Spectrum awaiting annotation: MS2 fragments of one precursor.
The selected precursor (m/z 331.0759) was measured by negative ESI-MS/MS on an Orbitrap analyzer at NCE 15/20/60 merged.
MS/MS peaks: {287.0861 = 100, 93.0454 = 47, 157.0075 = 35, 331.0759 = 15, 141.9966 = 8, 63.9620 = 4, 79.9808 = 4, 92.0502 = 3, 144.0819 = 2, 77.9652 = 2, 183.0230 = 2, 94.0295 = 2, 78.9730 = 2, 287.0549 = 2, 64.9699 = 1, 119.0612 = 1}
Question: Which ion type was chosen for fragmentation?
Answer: [M-H]-
Question: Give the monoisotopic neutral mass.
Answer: 332.0831
Question: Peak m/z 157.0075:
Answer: C5H5N2O2S-
Question: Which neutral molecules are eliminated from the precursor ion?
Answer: CO2 (carbon dioxide) to 287.0861
Question: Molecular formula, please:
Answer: C16H16N2O4S
Question: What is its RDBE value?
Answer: 10
Question: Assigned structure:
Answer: O=C(O)c1ncccc1S(=O)(=O)NC1CCc2ccccc2C1
